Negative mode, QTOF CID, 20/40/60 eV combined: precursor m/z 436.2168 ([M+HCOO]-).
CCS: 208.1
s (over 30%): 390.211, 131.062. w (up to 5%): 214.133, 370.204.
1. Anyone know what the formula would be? C20H27F2N5O
2. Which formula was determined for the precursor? C21H28F2N5O3-
3. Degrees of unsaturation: 9
4. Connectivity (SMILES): Cc1nc2ccccc2n1C1CCN(C(=O)NC2CCN(CC(F)F)C2)CC1
